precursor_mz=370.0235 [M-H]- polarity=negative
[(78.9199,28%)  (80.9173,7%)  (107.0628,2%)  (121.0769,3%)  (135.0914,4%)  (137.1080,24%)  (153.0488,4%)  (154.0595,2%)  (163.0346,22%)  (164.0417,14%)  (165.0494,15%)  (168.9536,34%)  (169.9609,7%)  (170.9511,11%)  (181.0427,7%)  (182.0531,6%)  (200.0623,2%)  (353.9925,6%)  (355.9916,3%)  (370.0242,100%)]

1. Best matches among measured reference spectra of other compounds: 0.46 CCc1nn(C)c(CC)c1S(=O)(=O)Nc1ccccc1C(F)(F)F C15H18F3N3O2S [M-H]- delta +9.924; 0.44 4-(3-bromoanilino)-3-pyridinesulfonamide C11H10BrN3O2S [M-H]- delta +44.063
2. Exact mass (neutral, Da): 371.0303
3. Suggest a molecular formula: C14H18BrN3O2S
4. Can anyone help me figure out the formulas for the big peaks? 353.9925 C13H13BrN3O2S-, 182.0531 C8H10N2OS-, 181.0427 C8H9N2OS-, 169.9609 C6H5BrN-, 168.9536 C6H4BrN-, 153.0488 C7H9N2S-, 137.1080 C8H13N2-, 78.9199 Br-
5. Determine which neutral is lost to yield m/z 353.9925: CH4
6. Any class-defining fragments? 78.9199 = bromide
7. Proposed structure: CCc1nn(C)c(CC)c1S(=O)(=O)Nc1ccc(Br)cc1
8. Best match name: N-(4-bromophenyl)-3,5-diethyl-1-methyl-1H-pyrazole-4-sulfonamide
9. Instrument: Bruker timsTOF Pro 2
10. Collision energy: 40 eV
11. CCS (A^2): 176.6
